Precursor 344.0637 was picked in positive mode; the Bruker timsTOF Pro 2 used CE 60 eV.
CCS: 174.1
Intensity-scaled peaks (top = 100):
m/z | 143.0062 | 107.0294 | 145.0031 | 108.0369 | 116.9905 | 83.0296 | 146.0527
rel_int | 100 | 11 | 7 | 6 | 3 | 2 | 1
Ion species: [M+H]+
To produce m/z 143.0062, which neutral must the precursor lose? C7H11N3O2S
Write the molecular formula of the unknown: C14H15ClFN3O2S
Detected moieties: amide, methoxy, benzene ring, aryl fluoride, aryl chloride
Annotation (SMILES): COCCN(Cc1ccc(F)cc1Cl)C(=O)c1snnc1C
